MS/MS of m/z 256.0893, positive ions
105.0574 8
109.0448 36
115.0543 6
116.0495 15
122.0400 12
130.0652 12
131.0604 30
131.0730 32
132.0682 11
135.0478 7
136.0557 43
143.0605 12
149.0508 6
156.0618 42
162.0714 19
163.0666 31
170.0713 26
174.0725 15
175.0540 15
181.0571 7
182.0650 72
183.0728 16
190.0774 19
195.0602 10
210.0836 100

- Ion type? [M+H]+
- Mass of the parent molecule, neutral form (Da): 255.0819
- Which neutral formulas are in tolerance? C11H11F2N3O2 (+0.4 ppm), C16H14ClN (+2.1 ppm), C8H12F3N3O3 (-4.1 ppm), C8H18ClN3O2S (+4.7 ppm), C14H10FN3O (+4.8 ppm); 10 CHNOPSFCl formulas within 5 ppm
- Identify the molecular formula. C11H11F2N3O2
- What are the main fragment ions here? 210.0836 C10H10F2N3+; 163.0666 C9H8FN2+; 131.0604 C8H7N2+
- Structure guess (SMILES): Cc1cc(C(F)F)c2c(C)nn(CC(=O)O)c2n1
- Which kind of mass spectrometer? Orbitrap ID-X
- Energy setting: NCE 60
